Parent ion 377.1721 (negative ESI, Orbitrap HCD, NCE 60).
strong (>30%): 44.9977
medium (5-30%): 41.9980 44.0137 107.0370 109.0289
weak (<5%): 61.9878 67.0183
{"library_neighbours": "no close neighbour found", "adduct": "[M+HCOO]-", "neutral_mass": "332.1736", "formula": "C18H24N2O4", "precursor_ion": "C19H25N2O6-", "groups": "alcohol, urea, benzene ring, furan", "smiles": "CCCCOc1ccc(NC(=O)NCCC(O)c2ccoc2)cc1"}
